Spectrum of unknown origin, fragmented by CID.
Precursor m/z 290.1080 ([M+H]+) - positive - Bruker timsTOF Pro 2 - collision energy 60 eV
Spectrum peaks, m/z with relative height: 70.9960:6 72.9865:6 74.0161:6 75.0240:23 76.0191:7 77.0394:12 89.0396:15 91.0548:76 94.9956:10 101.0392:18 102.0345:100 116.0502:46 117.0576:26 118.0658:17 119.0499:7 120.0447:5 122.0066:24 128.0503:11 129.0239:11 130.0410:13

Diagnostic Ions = 77.0394 = phenyl
Formula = C13H15N5OS
Rdbe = 9
Smiles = CC(C)n1nnnc1SCCOc1cccc(C#N)c1
